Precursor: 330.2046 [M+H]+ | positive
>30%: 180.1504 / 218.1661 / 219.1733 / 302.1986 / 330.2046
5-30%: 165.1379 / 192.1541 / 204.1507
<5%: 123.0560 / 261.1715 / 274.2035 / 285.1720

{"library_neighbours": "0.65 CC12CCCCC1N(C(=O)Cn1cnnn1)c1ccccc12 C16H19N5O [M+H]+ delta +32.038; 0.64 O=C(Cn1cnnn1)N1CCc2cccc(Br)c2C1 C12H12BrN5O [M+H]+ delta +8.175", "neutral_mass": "329.1964", "formula": "C16H23N7O", "fragments": "218.1661 C13H20N3+, 204.1507 C12H18N3+, 180.1504 C10H18N3+, 165.1379 C10H17N2+", "smiles": "CC(C)c1cc(N2CC(n3cc(C(N)=O)nn3)C2)nc(C(C)C)n1", "instrument": "Bruker timsTOF Pro 2", "collision_energy": "20 eV", "ccs": "191.8"}
